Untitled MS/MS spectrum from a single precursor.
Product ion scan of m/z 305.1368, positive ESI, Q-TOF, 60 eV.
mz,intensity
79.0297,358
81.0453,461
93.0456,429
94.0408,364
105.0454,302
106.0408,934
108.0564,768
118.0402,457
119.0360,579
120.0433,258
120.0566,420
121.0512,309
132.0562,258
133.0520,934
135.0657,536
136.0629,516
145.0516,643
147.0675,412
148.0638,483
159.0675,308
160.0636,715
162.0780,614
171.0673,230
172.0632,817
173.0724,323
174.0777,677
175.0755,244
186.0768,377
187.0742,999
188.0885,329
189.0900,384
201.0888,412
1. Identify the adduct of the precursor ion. [M+H]+
2. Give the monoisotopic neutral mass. 304.1284
3. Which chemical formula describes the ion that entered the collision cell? C13H17N6O3+
4. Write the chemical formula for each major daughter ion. 174.0777 C8H8N5+; 172.0632 C8H6N5+; 162.0780 C7H8N5+; 160.0636 C7H6N5+; 145.0516 C7H5N4+; 133.0520 C6H5N4+; 119.0360 C5H3N4+; 106.0408 C5H4N3+
5. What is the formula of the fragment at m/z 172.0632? C8H6N5+
6. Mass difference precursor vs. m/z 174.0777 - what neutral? C5H9NO3
7. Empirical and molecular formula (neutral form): C13H16N6O3
8. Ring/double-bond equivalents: 9
9. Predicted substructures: carboxylic acid; aniline nitrogen; morpholine; pyrazole; pyrimidine
10. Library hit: 2-{4-[5-amino-6-(1H-pyrazol-1-yl)pyrimidin-4-yl]morpholin-2-yl}acetic acid
11. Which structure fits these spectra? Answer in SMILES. n1(-c2ncnc(N3CCOC(CC(=O)O)C3)c2N)cccn1
